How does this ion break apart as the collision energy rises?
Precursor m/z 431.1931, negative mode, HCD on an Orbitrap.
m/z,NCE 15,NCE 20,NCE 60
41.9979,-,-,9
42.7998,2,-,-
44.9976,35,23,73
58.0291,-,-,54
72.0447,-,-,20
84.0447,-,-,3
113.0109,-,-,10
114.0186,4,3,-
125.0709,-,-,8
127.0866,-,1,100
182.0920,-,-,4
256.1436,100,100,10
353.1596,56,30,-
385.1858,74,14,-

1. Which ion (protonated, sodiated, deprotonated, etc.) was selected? [M+HCOO]-
2. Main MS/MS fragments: 127.0866 C6H11N2O-; 72.0447 C3H6NO-; 58.0291 C2H4NO-; 44.9976 CHO2-
3. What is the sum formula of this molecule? C20H26N4O4
4. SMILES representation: COC(=O)C(C)NC(=O)N1CCN(C(=O)CCc2c[nH]c3ccccc23)CC1
